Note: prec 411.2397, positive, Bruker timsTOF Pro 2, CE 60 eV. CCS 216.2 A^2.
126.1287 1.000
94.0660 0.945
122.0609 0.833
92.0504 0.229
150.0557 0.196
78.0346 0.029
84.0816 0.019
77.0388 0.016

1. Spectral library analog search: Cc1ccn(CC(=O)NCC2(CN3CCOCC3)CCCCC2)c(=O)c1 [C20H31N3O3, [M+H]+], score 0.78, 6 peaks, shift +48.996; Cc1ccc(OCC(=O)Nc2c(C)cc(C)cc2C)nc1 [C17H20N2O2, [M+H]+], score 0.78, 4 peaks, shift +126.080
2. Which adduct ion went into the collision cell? [M+H]+
3. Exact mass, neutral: 410.2318
4. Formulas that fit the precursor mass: C22H38Cl2F2 (+1.4 ppm), C23H30N4O3 (+1.5 ppm), C19H38O7S (-3.4 ppm), C28H30N2O (-8.3 ppm), C15H31FN6O6 (+8.6 ppm); 65 CHNOPSFCl formulas within 10 ppm
5. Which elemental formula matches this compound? C23H30N4O3
6. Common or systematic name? N-{4-[2-(azocan-1-yl)acetamido]phenyl}-2-(4-methyl-2-oxo-1,2-dihydropyridin-1-yl)acetamide
7. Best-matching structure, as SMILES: Cc1ccn(CC(=O)Nc2ccc(NC(=O)CN3CCCCCCC3)cc2)c(=O)c1
